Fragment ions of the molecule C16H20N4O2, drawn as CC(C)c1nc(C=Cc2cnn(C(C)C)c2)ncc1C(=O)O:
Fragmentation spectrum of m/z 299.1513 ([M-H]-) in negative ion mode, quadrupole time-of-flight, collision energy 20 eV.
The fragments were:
| mz | Height |
| :-: | :-: |
| 213.1147 | 0.07 |
| 227.1305 | 0.68 |
| 228.1506 | 0.06 |
| 255.1617 | 1.00 |
| 299.1516 | 0.11 |
CCS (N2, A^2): 190.4
